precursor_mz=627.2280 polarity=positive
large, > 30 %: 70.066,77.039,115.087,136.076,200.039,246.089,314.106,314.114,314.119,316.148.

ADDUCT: [2M+H]+
NEUTRAL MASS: 313.1096
FORMULA: C13H19N3O4S
DIAGNOSTIC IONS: 70.066 = pyrrolinium (proline/pyrrolidine immonium)
SMILES: O=C1CCC(NS(=O)(=O)N2CCCC2c2ccco2)CN1
INSTRUMENT: Bruker timsTOF Pro 2
COLLISION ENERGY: stepped 20/40/60 eV
CCS: 227.0
